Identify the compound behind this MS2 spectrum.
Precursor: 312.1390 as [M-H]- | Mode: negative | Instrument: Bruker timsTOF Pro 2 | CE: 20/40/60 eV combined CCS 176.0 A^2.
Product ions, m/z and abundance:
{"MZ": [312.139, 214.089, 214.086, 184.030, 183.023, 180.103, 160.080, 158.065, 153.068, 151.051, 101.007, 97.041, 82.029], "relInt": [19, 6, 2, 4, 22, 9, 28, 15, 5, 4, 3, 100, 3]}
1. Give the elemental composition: C14H23N3O3S
2. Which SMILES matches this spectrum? C(C)(SCC(=O)NC(C)C(C)C)C(=O)Nc1cc(C)on1
